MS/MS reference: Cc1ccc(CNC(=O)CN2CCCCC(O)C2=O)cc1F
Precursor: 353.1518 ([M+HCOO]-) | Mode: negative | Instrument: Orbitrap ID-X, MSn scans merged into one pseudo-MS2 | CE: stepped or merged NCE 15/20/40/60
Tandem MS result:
307.1463 ... 54 (C16H20FN2O3-)
279.1513 ... 46 (C15H20FN2O2-)
277.1356 ... 13 (C15H18FN2O2-)
261.1406 ... 13 (C15H18FN2O-)
195.0937 ... 8 (C10H12FN2O-)
136.0568 ... 2 (C8H7FN-)
109.0459 ... 28 (C7H6F-)
89.0398 ... 2 (C7H5-)
44.9977 ... 100
41.9984 ... 2 (CNO-)
